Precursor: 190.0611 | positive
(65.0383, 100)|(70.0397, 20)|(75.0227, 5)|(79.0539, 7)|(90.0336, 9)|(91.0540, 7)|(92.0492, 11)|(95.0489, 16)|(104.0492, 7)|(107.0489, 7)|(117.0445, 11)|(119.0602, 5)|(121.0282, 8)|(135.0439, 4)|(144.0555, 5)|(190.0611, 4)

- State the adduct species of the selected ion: [M+H]+
- Exact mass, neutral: 189.0538
- Formula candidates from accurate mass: C9H7N3O2 (0.0 ppm), C6H11ClF3N (+3.2 ppm), C4H10F3N3S (-4.9 ppm)
- Write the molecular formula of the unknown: C9H7N3O2
- Lost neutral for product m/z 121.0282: C2H3N3
- Enter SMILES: c1ncn(-c2cccc(C(=O)O)c2)n1
- Instrument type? Orbitrap ID-X
- Collision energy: NCE 60%
